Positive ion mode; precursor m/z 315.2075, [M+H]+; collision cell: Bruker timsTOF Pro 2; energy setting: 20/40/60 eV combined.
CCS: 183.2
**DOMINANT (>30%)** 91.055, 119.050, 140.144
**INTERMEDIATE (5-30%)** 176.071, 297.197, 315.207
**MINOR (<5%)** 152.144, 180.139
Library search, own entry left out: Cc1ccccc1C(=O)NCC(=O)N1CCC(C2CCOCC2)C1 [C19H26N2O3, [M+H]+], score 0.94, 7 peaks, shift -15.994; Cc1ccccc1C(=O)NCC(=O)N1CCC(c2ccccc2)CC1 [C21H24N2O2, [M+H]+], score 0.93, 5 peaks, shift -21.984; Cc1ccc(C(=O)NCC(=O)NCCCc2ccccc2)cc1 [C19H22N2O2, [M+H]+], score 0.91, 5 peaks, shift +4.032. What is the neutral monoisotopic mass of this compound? 314.1994. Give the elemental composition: C19H26N2O2. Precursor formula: C19H27N2O2+. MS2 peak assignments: 140.144 C9H18N+; 119.050 C8H7O+; 91.055 C7H7+. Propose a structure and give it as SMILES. c1ccc(C(=O)NCC(=O)N2CCC3(CCC(C)C3)C2)c(C)c1.
